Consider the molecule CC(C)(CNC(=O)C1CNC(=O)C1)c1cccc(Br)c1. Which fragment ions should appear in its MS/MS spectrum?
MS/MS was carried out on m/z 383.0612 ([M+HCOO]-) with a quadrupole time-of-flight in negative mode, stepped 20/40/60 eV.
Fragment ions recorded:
78.920	70	Br-
82.030	6	C4H4NO-
196.994	3
196.997	3	C9H10Br-
337.056	100	C15H18BrN2O2-
338.054	3
